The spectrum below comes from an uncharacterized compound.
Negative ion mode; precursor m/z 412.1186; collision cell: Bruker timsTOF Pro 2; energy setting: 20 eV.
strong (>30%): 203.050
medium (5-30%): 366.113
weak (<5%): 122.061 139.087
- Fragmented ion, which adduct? [M+HCOO]-
- What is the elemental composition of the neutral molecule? C16H21N3O5S
- Compound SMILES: COc1ccc(CNC(=O)N2CC3(C2)C(C(N)=O)CCS3(=O)=O)cc1
